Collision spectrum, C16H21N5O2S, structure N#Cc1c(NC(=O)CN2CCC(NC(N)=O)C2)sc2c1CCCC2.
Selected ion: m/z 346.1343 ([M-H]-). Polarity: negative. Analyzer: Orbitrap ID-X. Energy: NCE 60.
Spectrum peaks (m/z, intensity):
41.998 = 9
148.009 = 3
149.017 = 5
149.030 = 3
150.038 = 100
176.041 = 64
177.025 = 5
177.048 = 5
260.085 = 3
275.096 = 6
303.128 = 35
